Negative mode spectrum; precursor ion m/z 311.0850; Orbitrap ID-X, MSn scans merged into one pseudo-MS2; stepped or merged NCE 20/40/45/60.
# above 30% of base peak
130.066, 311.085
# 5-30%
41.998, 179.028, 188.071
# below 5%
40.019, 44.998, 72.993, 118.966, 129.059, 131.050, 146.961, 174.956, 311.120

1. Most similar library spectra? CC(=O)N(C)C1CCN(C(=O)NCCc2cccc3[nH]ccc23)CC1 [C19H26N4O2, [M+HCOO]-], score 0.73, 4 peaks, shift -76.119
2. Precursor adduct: [M-H]-
3. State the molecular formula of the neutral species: C17H16N2O2S
4. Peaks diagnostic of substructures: 41.998 = cyanate
5. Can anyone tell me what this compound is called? 2-(4-METHYLPHENYL)-N-[3-(5-METHYLTHIOPHEN-2-YL)-1,2-OXAZOL-5-YL]ACETAMIDE
6. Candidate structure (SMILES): Cc1ccc(CC(=O)Nc2cc(-c3ccc(C)s3)no2)cc1
